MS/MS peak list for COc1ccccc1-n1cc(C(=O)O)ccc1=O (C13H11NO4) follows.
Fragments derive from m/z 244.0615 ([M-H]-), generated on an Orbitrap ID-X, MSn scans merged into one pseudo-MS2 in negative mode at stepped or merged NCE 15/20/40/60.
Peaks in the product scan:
93.0344  359 <C6H5O->
140.0503  999 <C10H6N->
142.0660  114 <C10H8N->
157.0530  500 <C10H7NO->
168.0452  261 <C11H6NO->
185.0478  251 <C11H7NO2->
200.0712  727 <C12H10NO2->
244.0608  332 <C13H10NO4->
